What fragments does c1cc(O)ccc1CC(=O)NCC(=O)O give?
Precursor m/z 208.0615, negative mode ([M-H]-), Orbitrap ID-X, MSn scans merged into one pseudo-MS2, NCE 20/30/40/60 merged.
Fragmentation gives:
74.0241,1.00|77.0396,0.03|95.0500,0.02|105.0346,0.04|123.0451,0.15|133.0289,0.08|208.0605,0.09.
